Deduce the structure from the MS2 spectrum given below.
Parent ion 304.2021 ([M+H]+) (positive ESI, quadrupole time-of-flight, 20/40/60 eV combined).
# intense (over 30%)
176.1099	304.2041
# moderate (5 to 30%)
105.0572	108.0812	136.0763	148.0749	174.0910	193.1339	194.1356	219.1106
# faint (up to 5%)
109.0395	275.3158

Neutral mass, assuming [M+H]+: 304.2021 - 1.0073 = 303.1948 Da.
The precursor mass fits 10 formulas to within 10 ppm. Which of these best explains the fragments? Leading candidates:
C17H25N3O2 +0.5 ppm, 63%
C10H25N9S -1.8 ppm, 59%
C12H26ClN7 +3.3 ppm, 64%
Candidates C17H25N3O2 and C12H26ClN7 share identical fragment coverage; final call C17H25N3O2 (+0.5 ppm, RDBE 7).
Candidate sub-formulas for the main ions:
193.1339 C11H17N2O+, loss of C6H9NO
174.0910 C11H12NO+, loss of C6H14N2O
148.0749 C9H10NO+, loss of C8H16N2O
136.0763 C8H10NO+, loss of C9H16N2O
108.0812 C7H10N+, loss of C10H16N2O2
105.0572 C7H7N+, loss of C10H19N2O2
Bond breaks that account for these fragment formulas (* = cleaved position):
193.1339 *NC1CCN(c2ccccc2OC)C1
174.0910 *C1CCN(c2ccccc2OC)C1
Answer: C17H25N3O2, COc1ccccc1N1CCC(NC(=O)C2CCCC2N)C1
WARNING: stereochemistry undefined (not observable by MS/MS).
